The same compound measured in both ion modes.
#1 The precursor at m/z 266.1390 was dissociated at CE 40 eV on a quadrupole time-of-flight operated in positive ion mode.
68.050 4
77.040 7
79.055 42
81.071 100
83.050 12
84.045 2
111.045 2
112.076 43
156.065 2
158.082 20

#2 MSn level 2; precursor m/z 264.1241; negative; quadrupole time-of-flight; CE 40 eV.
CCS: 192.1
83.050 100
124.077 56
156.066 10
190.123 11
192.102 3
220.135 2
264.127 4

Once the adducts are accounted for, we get 265.1317 from 266.1390 as [M+H]+; 265.1314 from 264.1241 as [M-H]-.
- Give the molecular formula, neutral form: C14H19NO4
- Which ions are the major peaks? from the [M+H]+ precursor, 158.082 C7H12NO3+, 112.076 C6H10NO+, 83.050 C5H7O+, 81.071 C6H9+, 79.055 C6H7+
- In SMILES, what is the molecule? O=C(C1CC2CC2C1)N1CC2CCOC2(C(=O)O)C1
- Which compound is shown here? (3aRS,6aRS)-5-[(1R,3r,5S)-bicyclo[3.1.0]hexane-3-carbonyl]-hexahydro-2H-furo[2,3-c]pyrrole-6a-carboxylic acid
